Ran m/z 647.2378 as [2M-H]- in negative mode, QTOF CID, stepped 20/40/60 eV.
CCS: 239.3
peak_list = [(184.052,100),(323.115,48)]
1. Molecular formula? C17H16N4O3
2. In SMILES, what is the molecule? CCN1CC(c2nc(-c3cccc4ncc(O)cc34)no2)CC1=O
